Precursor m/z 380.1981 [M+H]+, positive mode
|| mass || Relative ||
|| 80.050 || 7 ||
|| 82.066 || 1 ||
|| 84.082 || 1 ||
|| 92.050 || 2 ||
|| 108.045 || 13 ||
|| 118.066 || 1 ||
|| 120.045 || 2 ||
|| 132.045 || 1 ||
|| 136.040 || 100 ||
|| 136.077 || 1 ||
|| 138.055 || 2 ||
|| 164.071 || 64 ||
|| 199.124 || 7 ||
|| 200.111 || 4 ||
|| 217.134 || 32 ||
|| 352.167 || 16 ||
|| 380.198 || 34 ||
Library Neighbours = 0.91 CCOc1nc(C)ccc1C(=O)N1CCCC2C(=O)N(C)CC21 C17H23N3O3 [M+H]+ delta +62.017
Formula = C22H25N3O3
Fragments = 352.167 C20H22N3O3+; 217.134 C13H17N2O+; 199.124 C13H15N2+; 164.071 C9H10NO2+; 136.040 C7H6NO2+; 108.045 C6H6NO+; 80.050 C5H6N+
Neutral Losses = C2H4 (ethylene) to 352.167
Rdbe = 12
Name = 3-[1-(2-ethoxy-6-methylpyridine-3-carbonyl)piperidin-4-yl]-2,3-dihydro-1H-indol-2-one
Smiles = CCOc1nc(C)ccc1C(=O)N1CCC(C2C(=O)Nc3ccccc32)CC1
Instrument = Bruker timsTOF Pro 2
Collision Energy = stepped 20/40/60 eV
Ccs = 194.5
